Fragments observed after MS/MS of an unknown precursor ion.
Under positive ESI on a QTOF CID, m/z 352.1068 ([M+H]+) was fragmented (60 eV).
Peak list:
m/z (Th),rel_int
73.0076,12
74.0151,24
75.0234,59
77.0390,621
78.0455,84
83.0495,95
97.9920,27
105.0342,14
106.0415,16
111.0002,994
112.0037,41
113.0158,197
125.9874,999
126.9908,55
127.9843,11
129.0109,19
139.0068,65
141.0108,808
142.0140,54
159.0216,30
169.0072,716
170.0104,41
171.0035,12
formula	C16H18ClN3O4
smiles	COc1cc(C(=O)NCC2CCOC2c2nc(C)no2)ccc1Cl
name	4-chloro-3-methoxy-N-{[(2S,3S)-2-(3-methyl-1,2,4-oxadiazol-5-yl)oxolan-3-yl]methyl}benzamide
